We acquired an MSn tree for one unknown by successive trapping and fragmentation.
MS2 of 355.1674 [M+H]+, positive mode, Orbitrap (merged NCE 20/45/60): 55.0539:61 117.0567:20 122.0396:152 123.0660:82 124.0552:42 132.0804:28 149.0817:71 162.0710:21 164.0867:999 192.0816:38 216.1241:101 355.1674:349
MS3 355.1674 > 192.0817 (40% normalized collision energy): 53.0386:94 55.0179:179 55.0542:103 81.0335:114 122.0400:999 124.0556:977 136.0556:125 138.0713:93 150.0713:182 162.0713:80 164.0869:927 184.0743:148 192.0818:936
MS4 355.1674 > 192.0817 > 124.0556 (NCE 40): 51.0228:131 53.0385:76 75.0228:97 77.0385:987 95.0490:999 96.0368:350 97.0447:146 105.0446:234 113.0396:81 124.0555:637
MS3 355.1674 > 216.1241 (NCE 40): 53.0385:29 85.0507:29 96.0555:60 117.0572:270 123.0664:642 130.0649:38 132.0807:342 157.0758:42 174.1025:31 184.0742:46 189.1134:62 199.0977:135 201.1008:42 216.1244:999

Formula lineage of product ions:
C18H20FN6O+ -(C7H9N5)-> C11H11FNO+ -(C4H4O)-> C7H7FN+
C18H20FN6O+ -(C7H6FNO)-> C11H14N5+
Formula: C18H19FN6O
Smiles: CCc1cc(NC2CCCN(c3ccccc3F)C2=O)n2ncnc2n1
